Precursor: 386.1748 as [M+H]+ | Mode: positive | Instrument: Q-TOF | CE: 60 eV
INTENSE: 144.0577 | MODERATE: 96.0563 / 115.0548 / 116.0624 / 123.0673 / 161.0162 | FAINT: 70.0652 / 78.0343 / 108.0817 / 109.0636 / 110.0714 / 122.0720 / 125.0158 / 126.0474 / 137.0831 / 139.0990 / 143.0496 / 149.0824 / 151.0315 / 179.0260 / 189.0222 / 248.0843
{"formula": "C20H24ClN5O", "smiles": "CN(Cc1nccc(N)n1)C1CCN(C(=O)C2CC2c2ccccc2Cl)C1"}
